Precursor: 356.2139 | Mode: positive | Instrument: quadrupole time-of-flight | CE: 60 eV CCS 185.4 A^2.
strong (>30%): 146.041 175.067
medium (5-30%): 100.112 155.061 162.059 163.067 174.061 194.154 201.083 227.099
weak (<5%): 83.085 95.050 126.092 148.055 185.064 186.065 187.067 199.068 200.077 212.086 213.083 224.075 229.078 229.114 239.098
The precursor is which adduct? [M+H]+. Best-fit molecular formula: C21H26FN3O. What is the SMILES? CC1CCN(C(=O)C2CCN(c3nccc4ccc(F)cc34)CC2)CC1.
